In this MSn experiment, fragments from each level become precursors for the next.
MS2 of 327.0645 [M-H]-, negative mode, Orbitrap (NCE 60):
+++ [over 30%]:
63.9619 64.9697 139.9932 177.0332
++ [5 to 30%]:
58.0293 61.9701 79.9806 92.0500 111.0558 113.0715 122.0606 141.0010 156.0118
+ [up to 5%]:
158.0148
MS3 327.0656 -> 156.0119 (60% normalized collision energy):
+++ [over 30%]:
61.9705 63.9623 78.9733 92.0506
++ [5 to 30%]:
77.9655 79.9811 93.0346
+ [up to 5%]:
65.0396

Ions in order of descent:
C13H15N2O6S- -(C7H9NO4)-> C6H6NO2S-
1. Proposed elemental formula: C13H16N2O6S
2. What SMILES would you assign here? COc1ccc(S(=O)(=O)NC2CC(=O)N(C)C2)cc1C(=O)O
3. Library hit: 2-methoxy-5-[(1-methyl-5-oxopyrrolidin-3-yl)sulfamoyl]benzoic acid
